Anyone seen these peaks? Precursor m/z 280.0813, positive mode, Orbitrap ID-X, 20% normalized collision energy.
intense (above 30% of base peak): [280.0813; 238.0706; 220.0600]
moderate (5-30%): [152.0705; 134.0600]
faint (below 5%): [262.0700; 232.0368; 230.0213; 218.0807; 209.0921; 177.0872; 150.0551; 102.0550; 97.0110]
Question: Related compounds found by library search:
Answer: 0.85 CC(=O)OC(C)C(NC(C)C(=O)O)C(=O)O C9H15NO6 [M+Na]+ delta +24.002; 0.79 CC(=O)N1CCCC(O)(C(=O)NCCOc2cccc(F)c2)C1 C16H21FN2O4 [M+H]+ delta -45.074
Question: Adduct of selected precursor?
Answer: [M+H-H2O]+
Question: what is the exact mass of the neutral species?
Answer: 297.0842
Question: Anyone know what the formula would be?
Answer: C12H16BNO5S
Question: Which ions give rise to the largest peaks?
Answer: 238.0706 C10H13BNO3S+; 220.0600 C10H11BNO2S+; 218.0807 C11H13BNOS+; 152.0705 C8H10NO2+; 134.0600 C8H8NO+
Question: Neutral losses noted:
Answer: C2H4O2 (acetic acid) to 220.0600
Question: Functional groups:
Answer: carboxylic acid, amide, thiophene
Question: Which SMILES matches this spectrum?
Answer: O=C(O)CC1CCC(NC(=O)Cc2cccs2)B(O)O1
Question: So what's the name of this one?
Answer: Vaborbactam
